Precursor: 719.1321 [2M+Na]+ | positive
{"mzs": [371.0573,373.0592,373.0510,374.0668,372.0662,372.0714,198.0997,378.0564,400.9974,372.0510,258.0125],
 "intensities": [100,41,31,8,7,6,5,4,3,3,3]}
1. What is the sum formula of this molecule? C17H17ClN2O2S
2. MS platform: Bruker timsTOF Pro 2
3. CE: 60 eV
4. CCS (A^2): 250.1
